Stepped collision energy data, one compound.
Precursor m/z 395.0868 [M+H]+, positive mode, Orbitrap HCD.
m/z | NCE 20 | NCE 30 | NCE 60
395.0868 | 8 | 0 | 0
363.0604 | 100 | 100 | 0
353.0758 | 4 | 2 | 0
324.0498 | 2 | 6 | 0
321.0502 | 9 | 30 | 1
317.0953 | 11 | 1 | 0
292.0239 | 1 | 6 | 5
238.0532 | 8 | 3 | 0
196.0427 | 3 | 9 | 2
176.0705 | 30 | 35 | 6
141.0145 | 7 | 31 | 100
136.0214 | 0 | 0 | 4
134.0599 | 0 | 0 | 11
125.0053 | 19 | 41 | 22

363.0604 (C17H13F2N2O3S+) rules the low-energy spectrum, and 141.0145 (C7H3F2O+) rules the high-energy one.
FRAGMENTS: 363.0604 C17H13F2N2O3S+, 321.0502 C15H11F2N2O2S+, 141.0145 C7H3F2O+, 125.0053 C6H5OS+
FORMULA: C18H16F2N2O4S
SMILES: COC(=O)c1c(NC(=O)c2c(F)cccc2F)sc2c1CCN(C(C)=O)C2
